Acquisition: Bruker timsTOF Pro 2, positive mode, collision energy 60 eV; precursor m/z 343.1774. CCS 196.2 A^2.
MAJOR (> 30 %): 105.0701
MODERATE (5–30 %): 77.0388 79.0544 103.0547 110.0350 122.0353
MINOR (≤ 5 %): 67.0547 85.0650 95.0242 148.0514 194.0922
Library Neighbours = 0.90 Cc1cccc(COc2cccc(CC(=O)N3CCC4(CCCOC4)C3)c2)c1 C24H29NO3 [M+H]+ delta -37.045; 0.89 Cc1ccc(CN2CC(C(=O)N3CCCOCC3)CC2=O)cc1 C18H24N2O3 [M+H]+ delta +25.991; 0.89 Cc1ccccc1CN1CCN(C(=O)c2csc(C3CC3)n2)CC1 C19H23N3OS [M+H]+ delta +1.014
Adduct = [M+H]+
Neutral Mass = 342.1692
Formula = C18H22N4O3
Name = N'-[(2-methylphenyl)methyl]-N-{1-[(oxolan-2-yl)methyl]-1H-pyrazol-4-yl}ethanediamide
Smiles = Cc1ccccc1CNC(=O)C(=O)Nc1cnn(CC2CCCO2)c1
